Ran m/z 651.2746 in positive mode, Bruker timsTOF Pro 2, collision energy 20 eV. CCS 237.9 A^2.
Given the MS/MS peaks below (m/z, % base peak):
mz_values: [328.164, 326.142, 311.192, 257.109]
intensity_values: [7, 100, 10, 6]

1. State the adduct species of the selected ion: [2M+H]+
2. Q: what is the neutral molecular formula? C17H16FN5O
3. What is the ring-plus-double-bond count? 12
4. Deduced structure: O=C(c1cnc2ccc(F)cc2c1)N1CCCC1Cn1ccnn1
